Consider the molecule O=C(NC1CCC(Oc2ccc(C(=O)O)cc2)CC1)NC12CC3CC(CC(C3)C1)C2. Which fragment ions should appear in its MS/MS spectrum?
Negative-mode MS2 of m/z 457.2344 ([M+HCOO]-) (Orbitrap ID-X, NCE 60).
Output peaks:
Abundant [over 30%]: 93.034. Less abundant [5 to 30%]: 137.024. Low abundance [up to 5%]: 234.113 / 136.016 / 411.228 / 92.026 / 44.998.
